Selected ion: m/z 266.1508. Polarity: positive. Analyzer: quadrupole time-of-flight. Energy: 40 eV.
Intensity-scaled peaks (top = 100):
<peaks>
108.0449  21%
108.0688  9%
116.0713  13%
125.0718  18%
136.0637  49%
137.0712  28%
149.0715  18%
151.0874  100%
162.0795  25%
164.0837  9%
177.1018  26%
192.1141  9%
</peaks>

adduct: [M+H]+
neutral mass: 265.1426
precursor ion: C13H20N3O3+
fragments: 177.1018 C10H13N2O+; 162.0795 C9H10N2O+; 151.0874 C8H11N2O+; 149.0715 C8H9N2O+; 137.0712 C7H9N2O+; 136.0637 C7H8N2O+; 125.0718 C6H9N2O+; 108.0449 C6H6NO+
formula: C13H19N3O3
smiles: N1(c2ccc(OC)cn2)CCN(C(=O)COC)CC1
name: 2-methoxy-1-[4-(5-methoxypyridin-2-yl)piperazin-1-yl]ethan-1-one
